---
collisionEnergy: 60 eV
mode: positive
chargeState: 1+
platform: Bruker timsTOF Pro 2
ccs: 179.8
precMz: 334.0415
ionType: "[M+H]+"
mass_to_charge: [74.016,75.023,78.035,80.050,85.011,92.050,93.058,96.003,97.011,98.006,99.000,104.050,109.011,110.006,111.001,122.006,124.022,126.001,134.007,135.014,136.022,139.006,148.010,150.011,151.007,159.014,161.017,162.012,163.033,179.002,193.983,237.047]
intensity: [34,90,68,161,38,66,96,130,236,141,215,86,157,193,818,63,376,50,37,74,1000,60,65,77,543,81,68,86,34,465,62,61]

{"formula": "C15H12ClN3O2S", "name": "3-(2-chlorophenyl)-5-[2-(oxolan-2-yl)-1,3-thiazol-5-yl]-1,2,4-oxadiazole", "smiles": "Clc1ccccc1-c1noc(-c2cnc(C3CCCO3)s2)n1"}
